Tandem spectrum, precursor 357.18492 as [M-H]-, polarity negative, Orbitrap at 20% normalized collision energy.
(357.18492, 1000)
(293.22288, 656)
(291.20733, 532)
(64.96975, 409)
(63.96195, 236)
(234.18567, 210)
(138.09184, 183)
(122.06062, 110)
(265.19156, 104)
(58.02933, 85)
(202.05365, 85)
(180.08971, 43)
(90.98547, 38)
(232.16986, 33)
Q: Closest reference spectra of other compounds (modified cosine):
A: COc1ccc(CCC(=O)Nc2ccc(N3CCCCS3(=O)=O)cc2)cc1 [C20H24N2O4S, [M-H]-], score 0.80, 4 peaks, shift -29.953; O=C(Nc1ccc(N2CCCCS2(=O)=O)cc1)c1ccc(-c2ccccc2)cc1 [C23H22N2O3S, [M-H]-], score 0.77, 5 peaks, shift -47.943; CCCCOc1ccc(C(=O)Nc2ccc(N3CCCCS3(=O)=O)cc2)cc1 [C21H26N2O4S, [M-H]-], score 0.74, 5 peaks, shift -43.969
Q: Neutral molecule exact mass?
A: 358.1926
Q: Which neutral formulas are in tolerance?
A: C16H32ClFO5 (-0.1 ppm), C17H30N2O4S (-1.2 ppm), C16H28FN4O2P (-3.3 ppm), C17H28ClFN4O (-3.8 ppm); 28 CHNOPSFCl formulas within 5 ppm
Q: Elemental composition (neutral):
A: C17H30N2O4S
Q: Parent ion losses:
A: O2S (sulfur dioxide) to 293.22288
Q: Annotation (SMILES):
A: C1(C(=O)NC(C)(C)CC(C)(C)C)CCS(=O)(=O)C12CN(C(C)=O)C2
Q: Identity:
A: 2-acetyl-5,5-dioxo-N-(2,4,4-trimethylpentan-2-yl)-5lambda6-thia-2-azaspiro[3.4]octane-8-carboxamide
